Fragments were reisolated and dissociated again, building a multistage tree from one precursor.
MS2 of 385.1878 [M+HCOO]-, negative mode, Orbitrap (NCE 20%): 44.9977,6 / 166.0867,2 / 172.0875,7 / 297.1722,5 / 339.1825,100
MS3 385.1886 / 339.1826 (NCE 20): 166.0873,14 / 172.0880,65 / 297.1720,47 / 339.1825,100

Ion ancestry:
C20H25N4O4-, minus CH2O2 gives C19H23N4O2-
{"formula": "C19H24N4O2", "smiles": "c1ccccc1-n1nc(NC(=O)C2(NC(C)=O)CCCCC2)cc1C"}
